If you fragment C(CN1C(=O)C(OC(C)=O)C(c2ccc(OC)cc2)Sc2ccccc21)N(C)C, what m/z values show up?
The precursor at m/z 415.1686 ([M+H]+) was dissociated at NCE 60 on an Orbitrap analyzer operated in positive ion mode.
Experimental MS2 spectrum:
# HIGH [>30%]
178.0323 [C9H8NOS+] / 150.0372 [C8H8NS+] / 119.0855 [C9H11+]
# MID [5-30%]
109.0105 [C6H5S+] / 72.0806 [C4H10N+] / 137.0596
# LOW [<5%]
91.0540 [C7H7+] / 191.0408 [C10H9NOS+] / 121.0648 [C8H9O+]
